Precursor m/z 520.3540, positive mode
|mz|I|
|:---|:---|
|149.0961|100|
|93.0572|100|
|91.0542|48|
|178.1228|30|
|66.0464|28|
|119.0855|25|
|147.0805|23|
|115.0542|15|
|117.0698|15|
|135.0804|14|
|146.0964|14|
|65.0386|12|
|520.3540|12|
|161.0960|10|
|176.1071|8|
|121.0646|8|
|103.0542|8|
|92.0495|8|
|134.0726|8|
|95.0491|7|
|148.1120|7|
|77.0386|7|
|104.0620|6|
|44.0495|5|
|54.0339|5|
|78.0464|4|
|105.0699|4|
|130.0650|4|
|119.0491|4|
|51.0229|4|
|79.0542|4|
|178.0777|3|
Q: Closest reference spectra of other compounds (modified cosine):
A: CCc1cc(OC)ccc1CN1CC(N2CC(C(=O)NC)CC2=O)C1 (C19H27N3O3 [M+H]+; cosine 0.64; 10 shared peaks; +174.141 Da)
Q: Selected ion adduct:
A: [M+H]+
Q: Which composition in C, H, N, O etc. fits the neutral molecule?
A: C32H45N3O3
Q: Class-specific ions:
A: 121.0646 = methoxybenzyl; 91.0542 = benzyl/tropylium
Q: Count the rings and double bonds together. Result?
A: 12
Q: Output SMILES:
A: CNCCc1ccc(OC)c(Cc2cc(CCNC)cc(Cc3cc(CCNC)ccc3OC)c2OC)c1
Q: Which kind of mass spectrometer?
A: Orbitrap ID-X, MSn scans merged into one pseudo-MS2
Q: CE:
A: NCE 20/40/45/60 merged
